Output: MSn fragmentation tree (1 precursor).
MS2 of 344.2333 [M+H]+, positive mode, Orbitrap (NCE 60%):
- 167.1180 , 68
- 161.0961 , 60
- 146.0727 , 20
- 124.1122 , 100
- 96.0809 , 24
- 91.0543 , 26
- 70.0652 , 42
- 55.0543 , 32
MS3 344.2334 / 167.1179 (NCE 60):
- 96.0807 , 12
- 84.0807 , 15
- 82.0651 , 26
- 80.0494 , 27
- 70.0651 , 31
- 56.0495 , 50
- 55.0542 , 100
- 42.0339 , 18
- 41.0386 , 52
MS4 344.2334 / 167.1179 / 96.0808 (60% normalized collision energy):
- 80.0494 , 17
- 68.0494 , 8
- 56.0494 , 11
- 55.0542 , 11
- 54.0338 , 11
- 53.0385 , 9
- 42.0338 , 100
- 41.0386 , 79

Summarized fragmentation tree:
C20H30N3O2+, minus C11H15NO gives C9H15N2O+, minus C3H5NO gives C6H10N+
Question: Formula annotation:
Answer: C20H29N3O2
Question: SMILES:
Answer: COc1ccc(C2CCN(C(=O)NC3CCN(C4CC4)CC3)C2)cc1
